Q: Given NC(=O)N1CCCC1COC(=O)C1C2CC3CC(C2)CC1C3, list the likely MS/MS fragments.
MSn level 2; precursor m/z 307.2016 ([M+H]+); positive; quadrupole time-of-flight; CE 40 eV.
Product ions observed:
67.0549,2 = C5H7+
84.0813,7 = C5H10N+
93.0703,4 = C7H9+
102.0917,10 = C5H12NO+
107.0857,3 = C8H11+
127.0872,19 = C6H11N2O+
135.1175,100 = C10H15+
145.0978,17 = C6H13N2O2+
